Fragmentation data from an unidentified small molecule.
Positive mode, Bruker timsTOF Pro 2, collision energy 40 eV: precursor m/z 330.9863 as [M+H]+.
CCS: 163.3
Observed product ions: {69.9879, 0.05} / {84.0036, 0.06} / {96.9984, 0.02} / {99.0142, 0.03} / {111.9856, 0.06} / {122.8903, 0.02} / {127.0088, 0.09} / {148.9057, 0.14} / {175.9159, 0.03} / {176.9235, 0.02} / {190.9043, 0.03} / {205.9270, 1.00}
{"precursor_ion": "C10H12BrN4O2S+", "fragments": "205.9270 C5H5BrNOS+; 175.9159 C4H3BrNS+; 111.9856 C4H2NOS+", "formula": "C10H11BrN4O2S", "rdbe": "7", "smiles": "COc1nsc(CNc2nnc(C3CC3)o2)c1Br"}
